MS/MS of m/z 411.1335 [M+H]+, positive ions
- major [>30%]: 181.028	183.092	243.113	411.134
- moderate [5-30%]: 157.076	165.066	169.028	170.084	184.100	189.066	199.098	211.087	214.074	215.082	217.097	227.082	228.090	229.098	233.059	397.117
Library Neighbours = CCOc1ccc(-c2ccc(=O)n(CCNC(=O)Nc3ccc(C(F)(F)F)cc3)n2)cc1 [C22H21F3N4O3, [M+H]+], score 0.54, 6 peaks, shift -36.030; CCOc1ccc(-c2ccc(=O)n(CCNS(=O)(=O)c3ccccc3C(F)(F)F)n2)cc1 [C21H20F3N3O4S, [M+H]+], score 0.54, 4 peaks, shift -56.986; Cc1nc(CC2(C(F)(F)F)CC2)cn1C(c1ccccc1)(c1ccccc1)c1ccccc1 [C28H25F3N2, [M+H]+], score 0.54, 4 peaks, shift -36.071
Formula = C20H19ClN6O2
Fragments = 243.113 C14H15N2O2+; 183.092 C12H11N2+; 181.028 C7H6ClN4+
Smiles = COC(=O)c1ccc2nc(C3CCN(c4ncnc5[nH]cc(Cl)c45)CC3)[nH]c2c1
Instrument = Orbitrap ID-X
Collision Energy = NCE 20/45/60 merged
